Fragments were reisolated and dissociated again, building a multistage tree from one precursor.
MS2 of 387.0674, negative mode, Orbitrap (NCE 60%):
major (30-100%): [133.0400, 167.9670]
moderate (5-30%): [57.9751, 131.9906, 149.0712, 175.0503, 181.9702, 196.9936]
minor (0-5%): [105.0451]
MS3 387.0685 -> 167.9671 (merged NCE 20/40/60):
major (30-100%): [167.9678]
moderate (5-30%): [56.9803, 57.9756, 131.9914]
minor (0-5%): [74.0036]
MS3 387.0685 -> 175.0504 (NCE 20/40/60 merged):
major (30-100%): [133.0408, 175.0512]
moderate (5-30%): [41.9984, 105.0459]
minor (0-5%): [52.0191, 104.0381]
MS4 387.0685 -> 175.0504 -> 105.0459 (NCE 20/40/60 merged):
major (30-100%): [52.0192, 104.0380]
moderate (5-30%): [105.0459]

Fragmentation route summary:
C18H16ClN4O2S- -(C11H13N3O2)-> C7H3ClNS-
C18H16ClN4O2S- -(C9H9ClN2S)-> C9H7N2O2- -(C3H2O2)-> C6H5N2-
adduct: [M-H]-
formula: C18H17ClN4O2S
smiles: n1c(N(C)CC(=O)Nc2ccc(NC(C)=O)cc2)sc2cccc(Cl)c12
